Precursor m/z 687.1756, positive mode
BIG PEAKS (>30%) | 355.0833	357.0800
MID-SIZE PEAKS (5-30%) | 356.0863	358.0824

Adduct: [2M+Na]+
Neutral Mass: 332.0928
Formula: C17H17ClN2O3
Instrument: Bruker timsTOF Pro 2
Collision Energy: 40 eV
Ccs: 251.4
